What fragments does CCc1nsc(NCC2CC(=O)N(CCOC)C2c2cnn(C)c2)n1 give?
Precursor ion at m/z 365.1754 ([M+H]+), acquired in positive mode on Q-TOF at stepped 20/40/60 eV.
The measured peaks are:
95.0611 38 C5H7N2+
121.0767 55 C7H9N2+
142.0440 33 C5H8N3S+
154.0868 58 C8H12NO2+
204.1139 34 C11H14N3O+
224.1402 52 C11H18N3O2+
290.1077 100 C13H16N5OS+
365.1763 35 C16H25N6O2S+
